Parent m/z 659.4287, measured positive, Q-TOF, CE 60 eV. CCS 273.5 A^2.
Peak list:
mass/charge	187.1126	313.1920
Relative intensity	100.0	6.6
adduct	[2M+H]+
formula	C19H27N3O2
precursor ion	C38H55N6O4+
smiles	NC(=O)N1CCC(NC(=O)c2ccc(C3CCCCC3)cc2)CC1
